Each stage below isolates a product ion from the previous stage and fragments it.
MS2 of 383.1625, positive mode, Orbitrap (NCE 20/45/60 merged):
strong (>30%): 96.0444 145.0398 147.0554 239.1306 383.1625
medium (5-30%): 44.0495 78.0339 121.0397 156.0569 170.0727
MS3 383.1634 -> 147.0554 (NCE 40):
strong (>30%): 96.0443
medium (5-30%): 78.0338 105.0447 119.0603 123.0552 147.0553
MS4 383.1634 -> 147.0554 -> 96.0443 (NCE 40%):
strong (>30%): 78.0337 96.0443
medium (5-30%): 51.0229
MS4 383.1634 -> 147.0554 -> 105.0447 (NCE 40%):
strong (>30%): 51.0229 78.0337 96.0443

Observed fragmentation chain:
C19H20FN6O2+ -(C11H13FN4O)-> C8H7N2O+ -(C3HN)-> C5H6NO+
C19H20FN6O2+ -(C11H13FN4O)-> C8H7N2O+ -(C2H2O)-> C6H5N2+
Adduct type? [M+H]+. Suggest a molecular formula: C19H19FN6O2. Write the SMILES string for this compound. Cc1nc(N2CC3CN(c4cc(=O)n5ccccc5n4)CC3C2)[nH]c(=O)c1F.
